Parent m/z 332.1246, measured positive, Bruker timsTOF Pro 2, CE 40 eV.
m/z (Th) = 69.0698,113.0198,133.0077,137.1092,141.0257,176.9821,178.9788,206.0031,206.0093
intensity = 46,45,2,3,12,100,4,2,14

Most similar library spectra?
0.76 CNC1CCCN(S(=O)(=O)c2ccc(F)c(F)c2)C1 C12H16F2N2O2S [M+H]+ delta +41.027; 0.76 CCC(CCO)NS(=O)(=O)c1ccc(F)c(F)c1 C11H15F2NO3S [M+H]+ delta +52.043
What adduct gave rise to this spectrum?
[M+NH4]+
Formulas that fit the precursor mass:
C14H16F2N2O2S (+2.3 ppm), C16H14F4O2 (-7.1 ppm), C10H19ClN2O7 (+8.6 ppm); 61 CHNOPSFCl formulas within 10 ppm
Elemental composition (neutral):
C14H16F2N2O2S
Top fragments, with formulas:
206.0093 C7H6F2NO2S+; 176.9821 C6H3F2O2S+; 113.0198 C6H3F2+; 69.0698 C5H9+
What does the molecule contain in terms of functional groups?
nitrile, sulfonamide, benzene ring, aryl fluoride
Inferred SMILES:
CC(C1CC1)N(CCC#N)S(=O)(=O)c1cccc(F)c1F
